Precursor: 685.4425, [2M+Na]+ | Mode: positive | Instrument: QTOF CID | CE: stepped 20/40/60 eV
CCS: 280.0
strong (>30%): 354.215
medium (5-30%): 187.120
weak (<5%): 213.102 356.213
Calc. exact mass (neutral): 331.2260
Write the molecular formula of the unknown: C19H29N3O2
What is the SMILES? CC(C)CC(NC(=O)NC1CCOC(C2CC2)C1)c1ccccn1
